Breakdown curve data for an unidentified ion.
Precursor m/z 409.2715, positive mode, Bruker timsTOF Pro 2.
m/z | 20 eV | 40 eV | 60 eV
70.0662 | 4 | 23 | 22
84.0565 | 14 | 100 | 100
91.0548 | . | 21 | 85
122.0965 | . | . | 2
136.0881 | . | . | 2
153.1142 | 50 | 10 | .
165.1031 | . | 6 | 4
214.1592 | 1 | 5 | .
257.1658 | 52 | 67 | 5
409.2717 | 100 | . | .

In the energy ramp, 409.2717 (C23H33N6O+) starts as the base peak and 84.0565 (C3H6N3+) ends as it.
ADDUCT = [M+H]+
FRAGMENTS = 257.1658 C16H21N2O+, 153.1142 C7H13N4+, 91.0548 C7H7+, 84.0565 C3H6N3+, 70.0662 C4H8N+
FORMULA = C23H32N6O
SMILES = Cn1cnnc1C1CCCN1C(=O)NC1CCC2CN(Cc3ccccc3)CC2C1
